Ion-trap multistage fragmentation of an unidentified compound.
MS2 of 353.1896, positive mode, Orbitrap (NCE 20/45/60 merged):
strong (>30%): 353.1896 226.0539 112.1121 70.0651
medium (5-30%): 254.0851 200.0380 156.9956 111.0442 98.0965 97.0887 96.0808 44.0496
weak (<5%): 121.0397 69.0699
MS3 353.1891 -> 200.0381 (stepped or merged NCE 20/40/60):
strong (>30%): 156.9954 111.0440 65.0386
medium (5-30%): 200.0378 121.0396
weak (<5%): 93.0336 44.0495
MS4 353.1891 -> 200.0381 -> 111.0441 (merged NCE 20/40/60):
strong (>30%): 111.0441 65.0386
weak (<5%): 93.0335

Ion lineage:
C18H29N2O3S+ -(C10H19N)-> C8H10NO3S+
How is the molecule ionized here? [M+H]+
Give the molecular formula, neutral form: C18H28N2O3S
Predicted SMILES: CC1CCN(CCC2CCCN2S(=O)(=O)c2cccc(O)c2)CC1
